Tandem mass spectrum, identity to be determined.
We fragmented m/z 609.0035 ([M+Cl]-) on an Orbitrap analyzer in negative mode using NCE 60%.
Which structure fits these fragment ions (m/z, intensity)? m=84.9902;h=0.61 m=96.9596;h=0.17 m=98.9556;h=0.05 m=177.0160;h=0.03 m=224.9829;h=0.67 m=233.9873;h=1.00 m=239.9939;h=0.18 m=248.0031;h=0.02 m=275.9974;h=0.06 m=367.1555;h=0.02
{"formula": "C24H19Cl2F3N2O5S", "smiles": "O=S(=O)(NC1COCC(n2c3ccc(Cl)cc3c3cc(Cl)ccc32)C1O)c1ccc(OC(F)(F)F)cc1", "name": "Anticancer agent 7"}
